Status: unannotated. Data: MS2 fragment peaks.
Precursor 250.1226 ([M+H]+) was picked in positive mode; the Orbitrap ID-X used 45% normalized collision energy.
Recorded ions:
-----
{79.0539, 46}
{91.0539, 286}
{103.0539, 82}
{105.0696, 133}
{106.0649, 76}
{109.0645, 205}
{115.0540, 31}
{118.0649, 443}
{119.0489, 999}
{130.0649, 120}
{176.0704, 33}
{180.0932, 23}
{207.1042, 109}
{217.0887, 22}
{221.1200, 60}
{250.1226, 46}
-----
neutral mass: 249.1154
precursor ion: C17H16NO+
fragments: 221.1200 C16H15N+, 207.1042 C15H13N+, 130.0649 C9H8N+, 118.0649 C8H8N+, 91.0539 C7H7+
formula: C17H15NO
rdbe: 11
groups: benzene ring
smiles: Cc1ccc(-c2cc(-c3ccc(C)cc3)on2)cc1
name: 3,5-bis(4-methylphenyl)isoxazole
